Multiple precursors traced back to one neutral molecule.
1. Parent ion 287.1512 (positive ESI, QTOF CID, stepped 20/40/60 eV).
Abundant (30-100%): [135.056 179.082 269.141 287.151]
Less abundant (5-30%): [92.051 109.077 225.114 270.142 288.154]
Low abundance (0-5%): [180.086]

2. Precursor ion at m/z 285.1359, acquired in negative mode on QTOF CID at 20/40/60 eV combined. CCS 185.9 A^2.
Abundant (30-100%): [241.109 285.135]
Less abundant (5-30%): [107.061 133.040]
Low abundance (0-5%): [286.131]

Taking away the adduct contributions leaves 286.1439 from 287.1512 as [M+H]+; 286.1432 from 285.1359 as [M-H]-.
formula: C15H18N4O2
fragments: from the [M+H]+ precursor, 269.141 C15H17N4O+; 179.082 C9H11N2O2+; 135.056 C7H7N2O+; 109.077 C6H9N2+; 92.051 C6H6N+
smiles: c12c(C(=O)NCc3ccccn3)n[nH]c1C(C)OC(C)C2
